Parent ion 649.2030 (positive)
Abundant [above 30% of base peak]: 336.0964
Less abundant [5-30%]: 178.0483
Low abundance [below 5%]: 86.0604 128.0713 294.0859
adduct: [2M+Na]+
formula: C16H15N3O4
fragments: 336.0964 C16H15N3NaO4+, 128.0713 C6H10NO2+
smiles: CC(=O)N1CC(O)CC1c1nc(-c2cc3ccccc3o2)no1
instrument: Bruker timsTOF Pro 2
collision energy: 20/40/60 eV combined
ccs: 233.5
